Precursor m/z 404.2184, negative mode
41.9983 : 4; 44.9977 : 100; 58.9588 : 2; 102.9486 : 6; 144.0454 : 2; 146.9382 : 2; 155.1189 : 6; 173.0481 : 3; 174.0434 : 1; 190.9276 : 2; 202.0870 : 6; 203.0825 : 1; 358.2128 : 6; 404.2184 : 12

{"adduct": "[M+HCOO]-", "candidate_formulas": "C15H29F4N3O2 (+1.7 ppm), C20H29N3O3 (-1.9 ppm), C12H31ClFN7O2 (-2.7 ppm), C15H32F3N3OS (-4.5 ppm); 15 CHNOPSFCl formulas within 5 ppm", "formula": "C20H29N3O3", "smiles": "C1CCCC(NC(=O)NC2CC(=O)N(c3ccc(OCC)cc3)C2)C1C", "instrument": "Orbitrap ID-X, MSn scans merged into one pseudo-MS2", "collision_energy": "NCE 15/20/40/60 merged"}
